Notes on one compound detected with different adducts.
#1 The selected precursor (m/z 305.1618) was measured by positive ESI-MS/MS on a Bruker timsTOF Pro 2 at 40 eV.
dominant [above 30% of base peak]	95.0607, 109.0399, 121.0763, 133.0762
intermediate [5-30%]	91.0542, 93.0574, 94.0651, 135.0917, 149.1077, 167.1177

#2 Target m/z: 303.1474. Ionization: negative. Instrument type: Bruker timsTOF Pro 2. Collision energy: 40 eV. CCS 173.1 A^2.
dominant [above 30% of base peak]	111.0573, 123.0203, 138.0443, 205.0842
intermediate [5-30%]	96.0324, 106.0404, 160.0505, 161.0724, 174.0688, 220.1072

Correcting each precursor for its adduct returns 304.1545 from 305.1618 as [M+H]+, 304.1547 from 303.1474 as [M-H]-.
formula: C15H20N4O3
fragments: from the [M-H]- precursor, 174.0688 C9H8N3O-, 138.0443 C6H6N2O2-, 123.0203 C5H3N2O2-, 111.0573 C5H7N2O-, 96.0324 C4H4N2O-
smiles: Cc1noc(C)c1NC(=O)C1CCCOC1c1cnn(C)c1
name: (2R,3R)-N-(3,5-dimethyl-1,2-oxazol-4-yl)-2-(1-methyl-1H-pyrazol-4-yl)oxane-3-carboxamide
